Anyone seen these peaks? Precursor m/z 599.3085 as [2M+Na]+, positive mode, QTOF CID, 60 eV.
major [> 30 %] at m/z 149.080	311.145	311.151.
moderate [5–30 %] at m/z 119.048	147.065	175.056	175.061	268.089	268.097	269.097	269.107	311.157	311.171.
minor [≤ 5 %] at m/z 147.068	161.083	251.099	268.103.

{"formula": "C15H20N4O2", "precursor_ion": "C30H40N8NaO4+", "groups": "amide; benzene ring", "smiles": "CC(C)Oc1ccccc1C(=O)NCCc1nncn1C"}
